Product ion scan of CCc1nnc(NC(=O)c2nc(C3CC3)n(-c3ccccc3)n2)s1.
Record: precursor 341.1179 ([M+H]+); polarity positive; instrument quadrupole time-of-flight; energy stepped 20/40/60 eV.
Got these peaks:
- Dominant (over 30%): 117.045 186.103 212.083 341.119
- Intermediate (5 to 30%): 77.039 89.039 90.035 144.081 156.023 170.072
- Minor (up to 5%): 65.039 91.055 145.040
